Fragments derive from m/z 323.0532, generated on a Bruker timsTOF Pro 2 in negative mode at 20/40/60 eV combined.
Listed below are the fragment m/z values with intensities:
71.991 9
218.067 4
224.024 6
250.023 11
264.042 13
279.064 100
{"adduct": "[M-H]-", "neutral_mass": "324.0602", "precursor_ion": "C14H15N2O3S2-", "fragments": "279.064 C13H15N2OS2-; 264.042 C12H12N2OS2-; 250.023 C11H10N2OS2-", "neutral_losses": "CO2 (carbon dioxide) to 279.064", "formula": "C14H16N2O3S2", "rdbe": "8", "groups": "carboxylic acid, amide, thiophene, thiazole", "smiles": "CCc1sc(C(=O)NCc2nc(C(=O)O)c(C)s2)cc1C"}
